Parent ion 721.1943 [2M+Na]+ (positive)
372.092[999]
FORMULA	C17H20ClN3OS
RDBE	9
INSTRUMENT	Bruker timsTOF Pro 2
COLLISION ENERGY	20/40/60 eV combined
CCS	242.4
